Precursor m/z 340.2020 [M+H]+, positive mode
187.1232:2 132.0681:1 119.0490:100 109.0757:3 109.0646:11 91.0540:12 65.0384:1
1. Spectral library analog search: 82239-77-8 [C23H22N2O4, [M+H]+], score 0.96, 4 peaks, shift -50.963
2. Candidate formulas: C20H25N3O2 (+0.1 ppm), C15H28F3N3S (-2.6 ppm), C18H30NO3P (-4.7 ppm); 14 CHNOPSFCl formulas within 5 ppm
3. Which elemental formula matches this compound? C20H25N3O2
4. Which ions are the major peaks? 119.0490 C8H7O+; 91.0540 C7H7+
5. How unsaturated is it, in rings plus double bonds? 10
6. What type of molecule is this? Benzenoids > Benzene and substituted derivatives > Anilides
7. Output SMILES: Cc1ccc(C(=O)NCCCCCC(=O)Nc2ccccc2N)cc1
8. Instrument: Orbitrap ID-X
9. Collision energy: NCE 60%
